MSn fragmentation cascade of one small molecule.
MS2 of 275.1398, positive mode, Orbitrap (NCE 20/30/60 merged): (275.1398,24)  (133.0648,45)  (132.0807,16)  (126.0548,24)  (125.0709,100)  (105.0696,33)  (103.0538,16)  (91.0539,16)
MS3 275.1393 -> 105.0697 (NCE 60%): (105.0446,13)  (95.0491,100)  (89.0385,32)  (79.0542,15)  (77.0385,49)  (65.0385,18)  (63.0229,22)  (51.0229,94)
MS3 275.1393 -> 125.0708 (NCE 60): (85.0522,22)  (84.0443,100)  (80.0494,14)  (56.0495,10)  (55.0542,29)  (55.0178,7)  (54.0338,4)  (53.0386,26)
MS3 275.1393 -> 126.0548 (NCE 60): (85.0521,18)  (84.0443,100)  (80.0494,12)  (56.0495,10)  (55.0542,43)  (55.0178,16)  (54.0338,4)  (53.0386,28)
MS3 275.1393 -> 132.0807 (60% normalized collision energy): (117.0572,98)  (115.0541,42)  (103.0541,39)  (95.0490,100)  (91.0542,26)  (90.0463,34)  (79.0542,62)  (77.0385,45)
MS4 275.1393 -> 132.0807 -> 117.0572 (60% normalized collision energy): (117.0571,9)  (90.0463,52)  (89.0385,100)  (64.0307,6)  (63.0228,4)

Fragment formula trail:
C15H19N2O3+ -(C7H10N2O3)-> C8H9+
C15H19N2O3+ -(C9H10O2)-> C6H9N2O+
C15H19N2O3+ -(C9H11NO)-> C6H8NO2+
C15H19N2O3+ -(C6H9NO3)-> C9H10N+ -(CH3)-> C8H7N+
{"adduct": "[M+H]+", "formula": "C15H18N2O3", "smiles": "O=C(CC1CCNC1=O)NC1(c2ccccc2)COC1"}
